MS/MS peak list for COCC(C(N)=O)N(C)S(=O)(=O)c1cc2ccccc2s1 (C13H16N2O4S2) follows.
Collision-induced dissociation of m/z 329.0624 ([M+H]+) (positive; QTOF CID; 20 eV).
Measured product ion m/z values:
m/e  abundance
86.0602  37
87.0678  181
88.0753  61
115.0869  67
177.0375  1000
179.0349  62
180.9780  97
188.0533  42
196.9731  74
284.0414  395
286.0389  54
297.0364  50
